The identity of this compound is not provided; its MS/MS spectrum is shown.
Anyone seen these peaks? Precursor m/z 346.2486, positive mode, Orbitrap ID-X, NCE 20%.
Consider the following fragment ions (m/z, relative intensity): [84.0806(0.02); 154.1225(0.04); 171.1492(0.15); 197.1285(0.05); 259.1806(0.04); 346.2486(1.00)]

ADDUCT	[M+H]+
PRECURSOR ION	C20H32N3O2+
FRAGMENTS	259.1806 C16H23N2O+; 197.1285 C10H17N2O2+; 171.1492 C9H19N2O+; 154.1225 C9H16NO+
NEUTRAL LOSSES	C4H9NO (morpholine) to 259.1806
FORMULA	C20H31N3O2
GROUPS	tertiary amine; urea; benzene ring; morpholine
SMILES	CC(C)(C)c1ccc(NC(=O)NCC2(N3CCOCC3)CCC2)cc1
